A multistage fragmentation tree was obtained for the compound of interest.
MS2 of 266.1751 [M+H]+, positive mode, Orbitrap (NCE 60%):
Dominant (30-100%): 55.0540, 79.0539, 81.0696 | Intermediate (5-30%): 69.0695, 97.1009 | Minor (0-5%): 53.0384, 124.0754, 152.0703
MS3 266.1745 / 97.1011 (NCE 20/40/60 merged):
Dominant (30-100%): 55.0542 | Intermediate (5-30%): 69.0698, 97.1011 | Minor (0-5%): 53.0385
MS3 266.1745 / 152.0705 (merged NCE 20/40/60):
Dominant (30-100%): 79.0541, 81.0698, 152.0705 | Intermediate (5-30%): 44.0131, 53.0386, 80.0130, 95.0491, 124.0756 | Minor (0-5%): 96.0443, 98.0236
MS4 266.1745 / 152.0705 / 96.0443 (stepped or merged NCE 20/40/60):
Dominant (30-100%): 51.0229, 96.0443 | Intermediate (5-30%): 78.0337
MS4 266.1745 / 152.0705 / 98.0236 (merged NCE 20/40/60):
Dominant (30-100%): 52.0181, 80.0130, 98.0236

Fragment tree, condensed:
C15H24NO3+, minus C8H11NO3 gives C7H13+
C15H24NO3+, minus C7H14O gives C8H10NO2+, minus C3H4O gives C5H6NO+
C15H24NO3+, minus C7H14O gives C8H10NO2+, minus C4H6 gives C4H4NO2+
{"formula": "C15H23NO3", "smiles": "CC1CCC(NC(=O)C2CC=CCC2C(=O)O)CC1"}
